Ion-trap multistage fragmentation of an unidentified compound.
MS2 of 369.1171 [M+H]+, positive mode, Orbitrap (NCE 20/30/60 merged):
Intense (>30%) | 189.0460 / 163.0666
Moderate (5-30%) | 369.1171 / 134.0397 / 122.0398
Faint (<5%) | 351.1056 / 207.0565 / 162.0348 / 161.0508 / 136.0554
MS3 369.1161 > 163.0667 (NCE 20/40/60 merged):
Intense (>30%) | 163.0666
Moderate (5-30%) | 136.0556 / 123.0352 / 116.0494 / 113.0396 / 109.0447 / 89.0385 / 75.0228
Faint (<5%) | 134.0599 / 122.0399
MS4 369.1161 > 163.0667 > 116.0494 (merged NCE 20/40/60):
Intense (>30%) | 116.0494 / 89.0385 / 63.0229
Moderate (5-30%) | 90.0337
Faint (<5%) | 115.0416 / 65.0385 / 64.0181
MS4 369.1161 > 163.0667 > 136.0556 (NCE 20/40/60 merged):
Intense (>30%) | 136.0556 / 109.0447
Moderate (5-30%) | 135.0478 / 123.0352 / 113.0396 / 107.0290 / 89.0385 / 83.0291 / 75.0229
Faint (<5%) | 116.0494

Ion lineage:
C19H15F2N4O2+ -(C10H7FN2O2)-> C9H8FN2+ -(CH2FN)-> C8H6N+
C19H15F2N4O2+ -(C10H7FN2O2)-> C9H8FN2+ -(CHN)-> C8H7FN+
1. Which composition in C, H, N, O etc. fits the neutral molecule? C19H14F2N4O2
2. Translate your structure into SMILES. C=CC(=O)Nc1cc(NC(=O)c2cnn(-c3ccccc3F)c2)ccc1F
